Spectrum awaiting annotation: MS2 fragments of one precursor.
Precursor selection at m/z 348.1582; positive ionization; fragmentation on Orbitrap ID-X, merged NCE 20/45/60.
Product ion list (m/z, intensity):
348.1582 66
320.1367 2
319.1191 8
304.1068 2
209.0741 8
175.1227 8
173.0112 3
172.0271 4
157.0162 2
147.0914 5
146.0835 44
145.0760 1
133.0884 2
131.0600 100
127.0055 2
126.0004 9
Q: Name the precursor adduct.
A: [M+H]+
Q: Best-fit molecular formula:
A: C17H22ClN5O
Q: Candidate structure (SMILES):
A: CCN(CC)c1ccc(C=NNC(=O)c2c(Cl)c(C)nn2C)cc1
